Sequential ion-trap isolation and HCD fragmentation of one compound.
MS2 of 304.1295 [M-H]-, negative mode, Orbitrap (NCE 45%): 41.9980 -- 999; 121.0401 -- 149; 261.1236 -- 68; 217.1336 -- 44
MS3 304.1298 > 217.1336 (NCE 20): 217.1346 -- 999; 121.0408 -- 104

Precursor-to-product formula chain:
C15H18N3O4- -(C2HNO3)-> C13H17N2O-
Formula	C15H19N3O4
Smiles	NC(=O)c1ccc(C(=O)N2CCC(CCC(=O)O)CC2)nc1
